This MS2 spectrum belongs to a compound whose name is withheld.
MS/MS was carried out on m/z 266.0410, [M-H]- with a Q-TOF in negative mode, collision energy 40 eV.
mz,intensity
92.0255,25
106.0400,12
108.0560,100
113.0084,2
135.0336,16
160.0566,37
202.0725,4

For [M-H]- the neutral molecule weighs 266.0410 + 1.0073 = 267.0483.
formula_candidates=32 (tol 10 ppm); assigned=C11H10FN3O2S; error=+1.9 ppm; rdbe=8
Fragment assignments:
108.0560 C5H6N3-, loss of C6H3FO2S
106.0400 C5H4N3-, loss of C6H5FO2S
92.0255 C4H2N3-, loss of C7H7FO2S
The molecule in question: 3-fluoro-N-(4-methylpyrimidin-2-yl)benzene-1-sulfonamide (C11H10FN3O2S), SMILES Cc1ccnc(NS(=O)(=O)c2cccc(F)c2)n1.
